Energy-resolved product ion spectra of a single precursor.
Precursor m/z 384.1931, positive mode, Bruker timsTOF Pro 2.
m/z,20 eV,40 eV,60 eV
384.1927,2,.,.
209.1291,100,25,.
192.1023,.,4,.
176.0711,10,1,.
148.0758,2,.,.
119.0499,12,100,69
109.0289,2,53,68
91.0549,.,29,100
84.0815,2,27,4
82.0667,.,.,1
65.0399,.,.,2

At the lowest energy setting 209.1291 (C11H17N2O2+) is the base peak; at the highest, 91.0549 (C7H7+) is.
Q: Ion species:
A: [M+H]+
Q: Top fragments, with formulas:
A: 209.1291 C11H17N2O2+, 176.0711 C10H10NO2+, 119.0499 C8H7O+, 109.0289 C6H5O2+, 91.0549 C7H7+, 84.0815 C5H10N+
Q: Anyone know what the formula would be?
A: C21H25N3O4
Q: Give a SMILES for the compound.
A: Cc1ccccc1C(=O)NCC(=O)N1CCC(NC(=O)c2ccoc2C)CC1
